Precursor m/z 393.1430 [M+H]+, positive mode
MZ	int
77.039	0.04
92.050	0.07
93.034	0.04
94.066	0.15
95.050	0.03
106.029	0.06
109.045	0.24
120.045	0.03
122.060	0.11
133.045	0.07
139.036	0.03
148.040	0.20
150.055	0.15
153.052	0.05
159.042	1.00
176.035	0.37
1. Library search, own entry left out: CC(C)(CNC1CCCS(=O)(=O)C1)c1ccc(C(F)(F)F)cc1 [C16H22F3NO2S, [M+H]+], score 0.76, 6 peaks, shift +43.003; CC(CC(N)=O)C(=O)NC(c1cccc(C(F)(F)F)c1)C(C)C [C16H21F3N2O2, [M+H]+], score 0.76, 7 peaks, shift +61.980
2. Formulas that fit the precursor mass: C19H24ClF3O3 (-2.3 ppm), C20H19F3N2O3 (+2.4 ppm), C13H25FO12 (+6.9 ppm), C12H18F6N6O2 (-9.7 ppm); 149 CHNOPSFCl formulas within 10 ppm
3. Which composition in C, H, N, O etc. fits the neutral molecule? C20H19F3N2O3
4. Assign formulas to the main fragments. 176.035 C9H6NO3+, 150.055 C8H8NO2+, 122.060 C7H8NO+
5. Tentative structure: CC(C)(CNC(=O)c1ccc2c(c1)NC(=O)CO2)c1ccc(C(F)(F)F)cc1
6. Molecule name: N-{2-methyl-2-[4-(trifluoromethyl)phenyl]propyl}-3-oxo-3,4-dihydro-2H-1,4-benzoxazine-6-carboxamide
7. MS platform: Bruker timsTOF Pro 2
8. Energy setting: 60 eV
9. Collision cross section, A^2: 189.2
